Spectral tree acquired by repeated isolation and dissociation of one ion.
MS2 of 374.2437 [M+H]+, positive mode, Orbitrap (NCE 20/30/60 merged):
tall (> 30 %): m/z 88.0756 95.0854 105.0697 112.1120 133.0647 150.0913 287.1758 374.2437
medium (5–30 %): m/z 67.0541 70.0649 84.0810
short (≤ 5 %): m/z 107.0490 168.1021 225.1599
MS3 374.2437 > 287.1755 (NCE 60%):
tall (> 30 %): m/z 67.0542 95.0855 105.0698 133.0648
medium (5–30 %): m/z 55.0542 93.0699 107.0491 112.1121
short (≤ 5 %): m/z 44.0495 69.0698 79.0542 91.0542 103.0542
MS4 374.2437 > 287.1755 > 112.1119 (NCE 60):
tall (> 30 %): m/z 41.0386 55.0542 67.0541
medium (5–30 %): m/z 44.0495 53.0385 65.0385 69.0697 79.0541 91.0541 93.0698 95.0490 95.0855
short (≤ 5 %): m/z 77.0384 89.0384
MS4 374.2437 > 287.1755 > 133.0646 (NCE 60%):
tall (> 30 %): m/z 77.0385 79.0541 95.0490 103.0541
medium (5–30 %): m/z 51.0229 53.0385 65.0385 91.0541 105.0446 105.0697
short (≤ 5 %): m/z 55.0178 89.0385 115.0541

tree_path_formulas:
C21H32N3O3+ -(C4H9NO)-> C17H23N2O2+ -(C10H9NO2)-> C7H14N+
C21H32N3O3+ -(C4H9NO)-> C17H23N2O2+ -(C8H14N2O)-> C9H9O+
formula: C21H31N3O3
smiles: O=C(NCC1(N2CCOCC2)CCCCC1)NC1COc2ccccc2C1
